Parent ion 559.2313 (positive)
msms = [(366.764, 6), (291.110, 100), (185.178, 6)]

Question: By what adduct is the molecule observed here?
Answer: [2M+Na]+
Question: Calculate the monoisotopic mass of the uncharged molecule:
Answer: 268.1212
Question: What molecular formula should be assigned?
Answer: C16H16N2O2
Question: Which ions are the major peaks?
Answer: 291.110 C16H16N2NaO2+
Question: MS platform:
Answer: Bruker timsTOF Pro 2
Question: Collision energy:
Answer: 40 eV
Question: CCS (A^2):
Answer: 236.4
